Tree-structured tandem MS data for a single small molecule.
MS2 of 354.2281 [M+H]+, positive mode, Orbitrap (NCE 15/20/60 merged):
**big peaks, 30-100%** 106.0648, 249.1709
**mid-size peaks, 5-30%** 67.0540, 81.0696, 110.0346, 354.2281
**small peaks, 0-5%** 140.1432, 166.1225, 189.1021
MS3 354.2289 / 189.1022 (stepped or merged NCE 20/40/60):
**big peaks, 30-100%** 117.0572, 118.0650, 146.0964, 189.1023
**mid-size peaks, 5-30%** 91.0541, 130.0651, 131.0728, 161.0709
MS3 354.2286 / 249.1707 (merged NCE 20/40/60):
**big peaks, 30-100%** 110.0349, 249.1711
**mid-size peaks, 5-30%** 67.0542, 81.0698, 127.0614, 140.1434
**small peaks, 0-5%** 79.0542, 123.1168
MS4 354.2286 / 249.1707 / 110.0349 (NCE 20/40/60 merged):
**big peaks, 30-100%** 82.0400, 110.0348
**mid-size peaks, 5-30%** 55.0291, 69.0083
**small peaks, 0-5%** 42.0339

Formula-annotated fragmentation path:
C20H28N5O+, minus C7H7N gives C13H21N4O+, minus C9H17N gives C4H4N3O+
1. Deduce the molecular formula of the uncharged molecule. C20H27N5O
2. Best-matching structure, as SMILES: CC1CCN(C(=O)Nc2ccn(CCc3ccncc3)n2)CC12CCC2
